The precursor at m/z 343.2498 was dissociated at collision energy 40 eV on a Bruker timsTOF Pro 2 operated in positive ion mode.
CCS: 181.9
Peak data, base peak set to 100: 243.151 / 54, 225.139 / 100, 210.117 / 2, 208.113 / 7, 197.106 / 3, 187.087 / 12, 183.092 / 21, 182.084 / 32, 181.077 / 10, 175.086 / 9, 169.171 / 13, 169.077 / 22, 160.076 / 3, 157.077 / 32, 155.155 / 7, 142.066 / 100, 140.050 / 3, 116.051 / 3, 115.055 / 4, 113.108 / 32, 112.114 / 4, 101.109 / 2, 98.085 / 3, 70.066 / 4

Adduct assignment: [M+H]+
Formula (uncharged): C20H30N4O
What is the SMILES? CC(C)C(CNc1nc2ccccc2cc1CO)N1CCN(C)CC1
